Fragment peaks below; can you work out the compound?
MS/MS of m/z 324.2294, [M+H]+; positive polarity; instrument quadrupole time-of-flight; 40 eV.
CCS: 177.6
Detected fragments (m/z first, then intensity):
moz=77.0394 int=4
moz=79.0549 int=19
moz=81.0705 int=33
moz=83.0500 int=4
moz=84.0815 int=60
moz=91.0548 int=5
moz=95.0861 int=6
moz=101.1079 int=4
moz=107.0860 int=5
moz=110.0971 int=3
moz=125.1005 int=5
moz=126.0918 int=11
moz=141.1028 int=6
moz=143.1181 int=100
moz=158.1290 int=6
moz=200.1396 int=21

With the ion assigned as [M+H]+, the free molecule has mass 324.2294 - 1.0073 = 323.2221.
Searched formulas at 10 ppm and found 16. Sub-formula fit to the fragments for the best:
C10H29N9OS +1.7 ppm, 87%
C17H29N3O3 +3.8 ppm, 98%
C11H30N7O2P +7.0 ppm, 87%
C12H27F2N7O -7.4 ppm, 87%
The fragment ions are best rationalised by C17H29N3O3 (delta +3.8 ppm, RDBE 5).
Identify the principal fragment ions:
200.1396 C9H18N3O2+, loss of C8H12O
143.1181 C7H15N2O+, loss of C10H15NO2
84.0815 C5H10N+, loss of C12H20N2O3; tetrahydropyridinium (piperidine type)
81.0705 C6H9+, loss of C11H21N3O3
79.0549 C6H7+, loss of C11H23N3O3
Pieces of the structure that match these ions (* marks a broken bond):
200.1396 *NCC(=O)N1CCCC(NC(C)=O)C1
143.1181 *N1CCCC(NC(C)=O)C1
84.0815 *C1CCCN(*)C1
The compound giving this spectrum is N-(1-{2-[(4-cyclopropyloxan-4-yl)amino]acetyl}piperidin-3-yl)acetamide, C17H29N3O3, SMILES CC(=O)NC1CCCN(C(=O)CNC2(C3CC3)CCOCC2)C1.
